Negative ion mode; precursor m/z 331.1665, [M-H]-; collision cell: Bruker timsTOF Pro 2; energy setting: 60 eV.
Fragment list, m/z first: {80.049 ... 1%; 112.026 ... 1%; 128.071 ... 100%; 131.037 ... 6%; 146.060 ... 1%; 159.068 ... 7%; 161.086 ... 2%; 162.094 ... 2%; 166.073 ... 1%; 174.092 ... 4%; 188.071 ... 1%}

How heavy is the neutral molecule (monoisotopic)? 332.1736
Peak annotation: 174.092 C11H12NO-, 128.071 C6H10NO2-
Peak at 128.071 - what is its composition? C6H10NO2-
Assigned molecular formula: C18H24N2O4
Exam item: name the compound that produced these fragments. 1-{2-[1-(2-ethylphenyl)-N-methylformamido]acetyl}piperidine-4-carboxylic acid
Connectivity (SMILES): CCc1ccccc1C(=O)N(C)CC(=O)N1CCC(C(=O)O)CC1
